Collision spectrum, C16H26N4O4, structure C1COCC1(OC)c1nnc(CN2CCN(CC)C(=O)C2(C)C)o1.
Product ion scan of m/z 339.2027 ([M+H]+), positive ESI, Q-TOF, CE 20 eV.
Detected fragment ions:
mz <- c(141.139, 169.134, 311.209, 339.203)
relInt <- c(20, 100, 5, 6)
ion <- c("C8H17N2+", "C9H17N2O+", "C15H27N4O3+", "C16H27N4O4+")
